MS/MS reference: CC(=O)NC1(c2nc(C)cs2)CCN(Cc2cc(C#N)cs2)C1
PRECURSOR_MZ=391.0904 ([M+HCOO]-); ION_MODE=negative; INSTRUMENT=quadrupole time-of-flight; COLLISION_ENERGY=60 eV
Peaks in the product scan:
large [above 30% of base peak]:
98.0069 [C4H4NS-]
medium [5-30%]:
107.9918 [C5H2NS-],208.0513
Collision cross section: 194.4
